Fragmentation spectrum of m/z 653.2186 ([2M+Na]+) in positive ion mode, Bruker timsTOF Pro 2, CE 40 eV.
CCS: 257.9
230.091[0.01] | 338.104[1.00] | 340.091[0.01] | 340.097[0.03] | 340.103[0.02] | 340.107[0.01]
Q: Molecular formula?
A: C14H21NO5S
